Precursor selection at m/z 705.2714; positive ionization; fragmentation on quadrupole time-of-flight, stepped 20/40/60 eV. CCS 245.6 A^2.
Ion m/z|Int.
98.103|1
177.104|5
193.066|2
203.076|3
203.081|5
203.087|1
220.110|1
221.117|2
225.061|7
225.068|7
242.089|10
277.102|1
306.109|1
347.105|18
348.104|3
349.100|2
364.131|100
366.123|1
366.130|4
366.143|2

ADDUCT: [2M+Na]+
FORMULA: C15H23N3O4S
FRAGMENTS: 203.081 C11H11N2O2+
SMILES: CC(Nc1ccc(CS(=O)(=O)C(C)(C)C)cc1)C(=O)NC(N)=O
